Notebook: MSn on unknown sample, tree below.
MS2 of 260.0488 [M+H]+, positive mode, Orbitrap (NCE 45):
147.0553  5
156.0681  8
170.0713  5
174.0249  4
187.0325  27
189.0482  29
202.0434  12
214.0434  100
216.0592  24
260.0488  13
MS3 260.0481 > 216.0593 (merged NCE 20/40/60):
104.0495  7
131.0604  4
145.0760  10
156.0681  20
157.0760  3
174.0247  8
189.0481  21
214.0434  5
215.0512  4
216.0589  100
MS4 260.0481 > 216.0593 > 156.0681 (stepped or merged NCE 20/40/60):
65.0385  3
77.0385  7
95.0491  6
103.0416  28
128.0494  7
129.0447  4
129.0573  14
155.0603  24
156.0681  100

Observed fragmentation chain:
C12H10N3O2S+ -(CO2)-> C11H10N3S+
Which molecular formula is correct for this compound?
C12H9N3O2S
Any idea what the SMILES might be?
O=C([O-])C[n+]1c(-c2cscn2)[nH]c2ccccc21
